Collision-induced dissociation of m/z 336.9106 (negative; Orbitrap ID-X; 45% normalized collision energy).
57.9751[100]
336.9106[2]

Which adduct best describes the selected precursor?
[M-H]-
Which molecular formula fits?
C12H7BrN2OS2
Looking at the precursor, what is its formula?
C12H6BrN2OS2-
Which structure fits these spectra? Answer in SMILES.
O=c1[nH]c(=S)[nH]c2scc(-c3ccc(Br)cc3)c12
